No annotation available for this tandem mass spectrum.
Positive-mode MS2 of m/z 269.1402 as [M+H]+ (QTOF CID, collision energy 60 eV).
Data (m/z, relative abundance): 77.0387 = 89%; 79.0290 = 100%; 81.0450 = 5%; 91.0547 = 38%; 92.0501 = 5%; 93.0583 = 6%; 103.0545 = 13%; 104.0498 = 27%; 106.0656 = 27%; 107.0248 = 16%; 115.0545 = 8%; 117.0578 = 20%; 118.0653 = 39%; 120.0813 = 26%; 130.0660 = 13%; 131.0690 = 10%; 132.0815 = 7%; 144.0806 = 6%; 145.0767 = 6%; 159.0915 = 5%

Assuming [M+H]+, what neutral mass results? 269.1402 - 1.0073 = 268.1329 Da.
Tolerance 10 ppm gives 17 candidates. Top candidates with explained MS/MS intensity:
C15H16N4O +1.9 ppm, 98%
C12H17FN4O2 -2.4 ppm, 100%
C13H21N2O2P -4.3 ppm, 98%
C14H21ClN2O -4.9 ppm, 90%
C8H13FN10 +7.7 ppm, 94%
Coverage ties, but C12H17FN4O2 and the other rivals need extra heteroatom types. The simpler C15H16N4O is right (+1.9 ppm; RDBE 10).
Main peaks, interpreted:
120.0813 C8H10N+, loss of C7H7N3O
118.0653 C8H8N+, loss of C7H9N3O
117.0578 C8H7N+, loss of C7H10N3O
107.0248 C5H3N2O+, loss of C10H14N2
106.0656 C7H8N+, loss of C8H9N3O
104.0498 C7H6N+, loss of C8H11N3O
91.0547 C7H7+, loss of C8H10N4O
79.0290 C4H3N2+, loss of C11H14N2O
77.0387 C6H5+, loss of C9H12N4O; phenyl
Substructures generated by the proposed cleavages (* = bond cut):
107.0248 *c1oc(C)nc1C#N
77.0387 *c1ccccc1
On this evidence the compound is 2-methyl-5-(4-phenylpiperazin-1-yl)-1,3-oxazole-4-carbonitrile (C15H16N4O), SMILES Cc1nc(C#N)c(N2CCN(c3ccccc3)CC2)o1.
